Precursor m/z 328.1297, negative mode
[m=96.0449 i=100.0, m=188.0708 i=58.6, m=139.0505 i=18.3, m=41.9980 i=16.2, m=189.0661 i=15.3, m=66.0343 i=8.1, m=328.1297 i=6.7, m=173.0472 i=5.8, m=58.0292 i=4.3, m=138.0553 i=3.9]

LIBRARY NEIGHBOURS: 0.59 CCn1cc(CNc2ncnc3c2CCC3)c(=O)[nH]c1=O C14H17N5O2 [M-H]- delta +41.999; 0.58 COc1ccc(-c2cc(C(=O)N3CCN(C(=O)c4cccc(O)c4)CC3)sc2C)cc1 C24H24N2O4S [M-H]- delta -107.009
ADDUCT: [M-H]-
CANDIDATE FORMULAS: C14H23ClF3NO2 (+0.1 ppm), C17H19N3O4 (-1.8 ppm), C8H18F3N9S (+3.6 ppm), C10H19N9O2S (-3.8 ppm), C10H25ClN5O3P (-4.2 ppm); 23 CHNOPSFCl formulas within 5 ppm
FORMULA: C17H19N3O4
FRAGMENTS: 189.0661 C10H9N2O2-; 188.0708 C11H10NO2-; 173.0472 C10H7NO2-; 139.0505 C6H7N2O2-; 96.0449 C5H6NO-; 66.0343 C4H4N-; 58.0292 C2H4NO-; 41.9980 CNO-
GROUPS: lactam, methoxy, urea, benzene ring, furan
SMILES: COc1cccc(N2CC(NC(=O)NCc3ccco3)CC2=O)c1
INSTRUMENT: Orbitrap ID-X
COLLISION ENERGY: NCE 20/30/60 merged
